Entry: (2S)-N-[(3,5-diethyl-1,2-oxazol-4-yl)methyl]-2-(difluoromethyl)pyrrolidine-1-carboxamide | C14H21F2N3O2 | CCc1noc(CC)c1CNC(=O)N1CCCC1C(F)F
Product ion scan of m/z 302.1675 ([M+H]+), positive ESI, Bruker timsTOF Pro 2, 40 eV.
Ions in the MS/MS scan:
Mass|rel. int. (%)|assignment
148.0577|100|C6H8F2NO+
181.0980|88|C9H13N2O2+
126.0920|56|C7H12NO+
138.0924|18|
110.0609|18|
82.0662|17|C5H8N+
110.0976|16|C7H12N+
122.0781|14|C5H10F2N+
102.0720|9|C5H9FN+
165.0843|8|C6H11F2N2O+
85.0459|8|C5H6F+
125.0718|7|
80.0505|7|
120.0625|7|C5H8F2N+
80.0315|7|C2H4F2N+
83.0504|6|C5H7O+
95.0739|6|C6H9N+
77.0210|6|C3H3F2+
77.0396|6|
229.1167|5|
